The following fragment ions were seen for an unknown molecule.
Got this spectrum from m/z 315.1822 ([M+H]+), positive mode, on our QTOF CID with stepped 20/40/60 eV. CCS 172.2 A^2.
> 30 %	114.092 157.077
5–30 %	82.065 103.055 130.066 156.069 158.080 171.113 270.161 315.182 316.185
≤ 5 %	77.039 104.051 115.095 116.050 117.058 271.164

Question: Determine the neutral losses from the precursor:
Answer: CH3NO (formamide (or NH3 + CO)) to 270.161
Question: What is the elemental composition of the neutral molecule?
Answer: C17H22N4O2
Question: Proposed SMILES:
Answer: COCC1(C(N)=O)CCCN1Cc1nccn1-c1ccccc1
Question: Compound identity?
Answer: 2-(methoxymethyl)-1-[(1-phenyl-1H-imidazol-2-yl)methyl]pyrrolidine-2-carboxamide
